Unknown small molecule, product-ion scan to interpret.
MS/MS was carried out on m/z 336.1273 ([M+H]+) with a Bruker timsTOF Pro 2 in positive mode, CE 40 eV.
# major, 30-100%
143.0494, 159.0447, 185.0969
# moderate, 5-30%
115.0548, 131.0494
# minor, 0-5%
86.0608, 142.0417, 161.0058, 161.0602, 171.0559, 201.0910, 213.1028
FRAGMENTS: 185.0969 C13H13O+; 143.0494 C10H7O+; 115.0548 C9H7+
FORMULA: C17H21NO4S
RDBE: 8
GROUPS: sulfonamide, benzene ring, morpholine
SMILES: CCCOc1ccc2cc(S(=O)(=O)N3CCOCC3)ccc2c1
NAME: 4-[(6-propoxynaphthalen-2-yl)sulfonyl]morpholine
